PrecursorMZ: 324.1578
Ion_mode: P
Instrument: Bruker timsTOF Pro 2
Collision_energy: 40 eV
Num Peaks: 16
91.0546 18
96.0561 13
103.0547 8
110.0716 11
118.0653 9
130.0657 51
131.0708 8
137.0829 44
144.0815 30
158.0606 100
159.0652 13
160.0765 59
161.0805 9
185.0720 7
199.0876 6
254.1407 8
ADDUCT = [M+H]+
NEUTRAL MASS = 323.1495
PRECURSOR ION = C16H18N7O+
FRAGMENTS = 137.0829 C6H9N4+; 96.0561 C4H6N3+; 91.0546 C7H7+
FORMULA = C16H17N7O
RDBE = 12
GROUPS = amide; benzene ring
NAME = 4-{3-methyl-5H,6H,7H,8H-[1,2,4]triazolo[4,3-a]pyrazine-7-carbonyl}-1-(4-methylphenyl)-1H-1,2,3-triazole
SMILES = Cc1ccc(-n2cc(C(=O)N3CCn4c(C)nnc4C3)nn2)cc1
